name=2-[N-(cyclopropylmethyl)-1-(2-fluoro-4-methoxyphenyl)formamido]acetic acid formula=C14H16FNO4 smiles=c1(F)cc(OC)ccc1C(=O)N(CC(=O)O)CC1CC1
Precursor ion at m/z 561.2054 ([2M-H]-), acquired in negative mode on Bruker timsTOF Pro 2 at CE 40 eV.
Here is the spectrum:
         m/z    Abund [%]
-------------------------
    146.0261         10.3
    161.0485          4.2
    216.1028        100.0
